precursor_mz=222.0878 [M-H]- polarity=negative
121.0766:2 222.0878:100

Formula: C10H13N3O3
Precursor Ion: C10H12N3O3-
Rdbe: 6
Smiles: CN1C(=O)CC(C(=O)O)C1c1cnn(C)c1
Instrument: Orbitrap ID-X
Collision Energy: NCE 20
